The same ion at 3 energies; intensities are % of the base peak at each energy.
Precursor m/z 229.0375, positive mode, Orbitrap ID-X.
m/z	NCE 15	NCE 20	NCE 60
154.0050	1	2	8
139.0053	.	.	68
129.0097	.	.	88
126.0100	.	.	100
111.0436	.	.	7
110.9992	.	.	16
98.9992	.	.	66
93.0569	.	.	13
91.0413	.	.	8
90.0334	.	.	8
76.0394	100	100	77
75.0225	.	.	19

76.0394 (C2H6NO2+) is most intense at low collision energy but is overtaken by 126.0100 (C6H5ClN+) at high collision energy.
1. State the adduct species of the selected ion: [M+H]+
2. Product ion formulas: 139.0053 C6H4ClN2+; 126.0100 C6H5ClN+; 110.9992 C6H4Cl+; 93.0569 C6H7N+; 76.0394 C2H6NO2+; 75.0225 C6H3+
3. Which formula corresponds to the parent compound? C9H9ClN2O3
4. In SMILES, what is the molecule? O=C(O)CNC(=O)Nc1cccc(Cl)c1
